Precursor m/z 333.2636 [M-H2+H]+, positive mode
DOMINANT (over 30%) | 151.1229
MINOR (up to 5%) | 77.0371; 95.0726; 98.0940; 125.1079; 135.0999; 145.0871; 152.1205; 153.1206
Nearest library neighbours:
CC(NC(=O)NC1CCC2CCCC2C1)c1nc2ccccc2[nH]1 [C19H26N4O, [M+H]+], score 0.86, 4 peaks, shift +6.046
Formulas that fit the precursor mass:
C12H31FN10 (+0.8 ppm), C19H34N4O (-3.9 ppm), C16H35FN4O2 (-7.3 ppm), C18H39ClN2O (-9.3 ppm); 9 CHNOPSFCl formulas within 10 ppm
From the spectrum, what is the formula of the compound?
C19H34N4O
What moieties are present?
amide; tertiary amine; piperidine; pyrazole
Report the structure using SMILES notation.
CCc1nn(C)c(CC)c1CN1CCCC(CC(C)(C)C(N)=O)C1
Common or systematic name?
3-{1-[(3,5-diethyl-1-methyl-1H-pyrazol-4-yl)methyl]piperidin-3-yl}-2,2-dimethylpropanamide
Instrument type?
Bruker timsTOF Pro 2
Energy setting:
40 eV
